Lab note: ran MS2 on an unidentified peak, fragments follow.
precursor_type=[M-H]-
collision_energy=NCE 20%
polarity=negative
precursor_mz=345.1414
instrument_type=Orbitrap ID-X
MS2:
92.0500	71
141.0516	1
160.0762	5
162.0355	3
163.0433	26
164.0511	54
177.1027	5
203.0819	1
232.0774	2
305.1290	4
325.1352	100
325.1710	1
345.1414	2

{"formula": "C19H20F2N2O2", "smiles": "CC(C(=O)NC(C)(C)C(=O)Nc1ccccc1)c1c(F)cccc1F"}
